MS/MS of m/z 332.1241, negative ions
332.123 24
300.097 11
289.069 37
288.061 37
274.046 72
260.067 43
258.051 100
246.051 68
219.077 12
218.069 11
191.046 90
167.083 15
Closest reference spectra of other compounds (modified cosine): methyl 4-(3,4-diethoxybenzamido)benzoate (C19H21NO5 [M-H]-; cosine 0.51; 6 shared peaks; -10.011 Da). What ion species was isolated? [M-H]-. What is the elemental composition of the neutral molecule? C16H19N3O5. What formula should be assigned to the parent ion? C16H18N3O5-. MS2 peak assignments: 289.069 C13H11N3O5-; 288.061 C13H10N3O5-; 274.046 C12H8N3O5-; 260.067 C12H10N3O4-; 258.051 C12H8N3O4-; 246.051 C11H8N3O4-; 191.046 C9H7N2O3-; 167.083 C8H11N2O2-. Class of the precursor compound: Diazines / Pyrimidines and pyrimidine derivatives. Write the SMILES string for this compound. COC1=Cc2c(nc3n(c2=O)C(C)C(=O)NC3(O)C(C)C)OC=C1. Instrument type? Orbitrap ID-X. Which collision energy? NCE 20.
